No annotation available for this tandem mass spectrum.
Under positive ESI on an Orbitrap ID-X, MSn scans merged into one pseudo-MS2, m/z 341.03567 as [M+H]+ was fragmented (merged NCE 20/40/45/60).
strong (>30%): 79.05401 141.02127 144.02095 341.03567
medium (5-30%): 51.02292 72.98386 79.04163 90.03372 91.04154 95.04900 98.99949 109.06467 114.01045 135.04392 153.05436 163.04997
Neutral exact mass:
340.0285
PRECURSOR_FORMULA:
C14H14ClN2O4S+
For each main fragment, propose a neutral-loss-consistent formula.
141.02127 C6H6ClN2+, 135.04392 C8H7O2+, 114.01045 C5H5ClN+, 95.04900 C6H7O+, 79.05401 C6H7+
Note: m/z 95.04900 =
C6H7O+
What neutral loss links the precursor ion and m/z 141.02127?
C8H8O4S
Provide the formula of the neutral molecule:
C14H13ClN2O4S
How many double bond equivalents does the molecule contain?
9
Anyone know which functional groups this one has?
carboxylic acid, sulfonamide, benzene ring, pyridine, aryl chloride
Translate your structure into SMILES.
c1cc(C(=O)O)c(C)cc1S(=O)(=O)NCc1cc(Cl)ccn1
Substance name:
4-{[(4-chloropyridin-2-yl)methyl]sulfamoyl}-2-methylbenzoic acid
